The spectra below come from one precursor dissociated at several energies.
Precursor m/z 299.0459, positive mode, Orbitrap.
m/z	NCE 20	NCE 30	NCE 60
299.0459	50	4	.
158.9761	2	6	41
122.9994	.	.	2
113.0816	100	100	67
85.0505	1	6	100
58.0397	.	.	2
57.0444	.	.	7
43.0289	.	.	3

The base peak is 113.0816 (C4H9N4+) when the collision energy is low and 85.0505 (C2H5N4+) when it is high.
adduct: [M+H]+
formula: C12H12Cl2N4O
smiles: CCn1cnnc1NC(=O)Cc1ccc(Cl)c(Cl)c1
